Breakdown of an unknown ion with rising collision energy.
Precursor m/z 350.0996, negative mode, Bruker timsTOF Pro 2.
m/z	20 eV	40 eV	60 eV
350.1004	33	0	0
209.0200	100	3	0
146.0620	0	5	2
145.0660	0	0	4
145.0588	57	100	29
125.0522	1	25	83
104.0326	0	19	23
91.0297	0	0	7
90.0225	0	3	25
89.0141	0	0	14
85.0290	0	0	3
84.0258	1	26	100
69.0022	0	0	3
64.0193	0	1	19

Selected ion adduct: [M-H]-
Note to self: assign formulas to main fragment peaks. 209.0200 C6H7F2N2O2S-, 145.0588 C6H7F2N2-, 125.0522 C6H6FN2-
Which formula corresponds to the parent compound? C13H19F2N3O4S
Proper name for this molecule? 1-{[4-(difluoromethyl)-1,3-dimethyl-1H-pyrazol-5-yl]sulfonyl}-3-methylpiperidine-2-carboxylic acid
Structure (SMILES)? Cc1nn(C)c(S(=O)(=O)N2CCCC(C)C2C(=O)O)c1C(F)F
